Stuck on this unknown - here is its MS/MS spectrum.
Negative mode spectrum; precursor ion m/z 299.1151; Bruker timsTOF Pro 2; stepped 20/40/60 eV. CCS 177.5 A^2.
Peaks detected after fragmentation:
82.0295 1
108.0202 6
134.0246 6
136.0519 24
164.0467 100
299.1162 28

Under [M-H]-, neutral M equals 299.1151 + 1.0073 = 300.1224 Da.
Accurate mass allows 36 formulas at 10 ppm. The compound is C15H16N4O3 (+0.5 ppm, 10 rings plus double bonds).
The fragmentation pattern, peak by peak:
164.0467 C7H6N3O2-, loss of C8H9NO
136.0519 C6H6N3O-, loss of C9H9NO2
134.0246 C7H4NO2-, loss of C8H11N3O
108.0202 C4H2N3O-, loss of C11H13NO2
Substructure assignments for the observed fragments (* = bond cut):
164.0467 *C(=O)CC(*)C(=O)Nc1cn[nH]c1
108.0202 *C(=O)Nc1cn[nH]c1
ID: COc1ccc(N2CC(C(=O)Nc3cn[nH]c3)CC2=O)cc1  FORMULA: C15H16N4O3
